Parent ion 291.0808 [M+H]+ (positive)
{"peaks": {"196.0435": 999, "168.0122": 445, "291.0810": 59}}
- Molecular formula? C14H14N2O3S
- Major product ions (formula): 196.0435 C9H10NO2S+, 168.0122 C7H6NO2S+
- SMILES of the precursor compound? CCN(C(=O)c1ccc(C(=O)OC)s1)c1ccncc1
- Instrument: Bruker timsTOF Pro 2
- Which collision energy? 20 eV
- Collision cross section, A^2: 168.9
